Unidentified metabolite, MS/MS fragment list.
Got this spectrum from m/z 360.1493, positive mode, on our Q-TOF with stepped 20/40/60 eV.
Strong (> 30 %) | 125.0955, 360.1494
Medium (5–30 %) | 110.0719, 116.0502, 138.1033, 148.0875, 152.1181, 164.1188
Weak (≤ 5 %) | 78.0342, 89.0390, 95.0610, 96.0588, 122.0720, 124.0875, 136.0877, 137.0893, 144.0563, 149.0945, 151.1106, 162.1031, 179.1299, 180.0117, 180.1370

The [M+H]+ assignment implies a neutral mass of 360.1493 - 1.0073 = 359.1420 Da.
70 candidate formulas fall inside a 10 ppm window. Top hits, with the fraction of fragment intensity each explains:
C17H21N5O2S +1.2 ppm, 100%
C14H22FN5O3S -2.0 ppm, 100%
C12H16F3N9O -2.7 ppm, 100%
C14H19F2N5O4 +4.2 ppm, 100%
C17H21N5O2S and C12H16F3N9O explain the fragments about equally well. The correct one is C17H21N5O2S (+1.2 ppm, RDBE 10).
Candidate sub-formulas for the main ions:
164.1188 C9H14N3+, loss of C8H8N2O2S
152.1181 C8H14N3+, loss of C9H8N2O2S
148.0875 C8H10N3+, loss of C9H12N2O2S
138.1033 C7H12N3+, loss of C10H10N2O2S
122.0720 C6H8N3+, loss of C11H14N2O2S
116.0502 C8H6N+, loss of C9H16N4O2S
110.0719 C5H8N3+, loss of C12H14N2O2S
Each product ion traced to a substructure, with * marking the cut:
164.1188 *C1CCc2nnc(C(C)C)n2C1
152.1181 *CCc1nnc(C(C)C)n1C*
116.0502 *c1cccc(C)c1C#N
110.0719 *c1nnc(C(C)C)n1*
Answer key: 2-cyano-3-methyl-N-[3-(propan-2-yl)-5H,6H,7H,8H-[1,2,4]triazolo[4,3-a]pyridin-6-yl]benzene-1-sulfonamide (C17H21N5O2S); SMILES Cc1cccc(S(=O)(=O)NC2CCc3nnc(C(C)C)n3C2)c1C#N
